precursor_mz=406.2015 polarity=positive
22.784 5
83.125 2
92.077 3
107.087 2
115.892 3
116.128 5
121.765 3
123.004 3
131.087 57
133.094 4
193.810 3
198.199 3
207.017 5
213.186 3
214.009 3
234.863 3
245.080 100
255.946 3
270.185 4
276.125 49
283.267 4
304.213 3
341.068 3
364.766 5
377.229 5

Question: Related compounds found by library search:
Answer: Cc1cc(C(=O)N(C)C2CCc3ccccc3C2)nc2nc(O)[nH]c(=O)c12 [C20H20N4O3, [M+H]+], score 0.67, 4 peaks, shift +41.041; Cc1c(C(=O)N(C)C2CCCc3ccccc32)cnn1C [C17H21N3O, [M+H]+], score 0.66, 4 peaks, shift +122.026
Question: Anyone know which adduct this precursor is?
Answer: [M+H]+
Question: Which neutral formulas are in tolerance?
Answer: C25H27NO4 (+0.5 ppm), C18H27N7O2S (-1.2 ppm), C16H33ClFNO7 (+3.1 ppm), C20H33F2NOS2 (-7.3 ppm), C13H33ClN5O5P (+8.5 ppm); 90 CHNOPSFCl formulas within 10 ppm
Question: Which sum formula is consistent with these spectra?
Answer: C25H27NO4
Question: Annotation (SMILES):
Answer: COc1ccc2c(C)c(CCC(=O)N(C)C3CCCc4ccccc43)c(=O)oc2c1
Question: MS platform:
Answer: Bruker timsTOF Pro 2
Question: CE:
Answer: 20 eV
Question: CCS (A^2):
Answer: 284.4
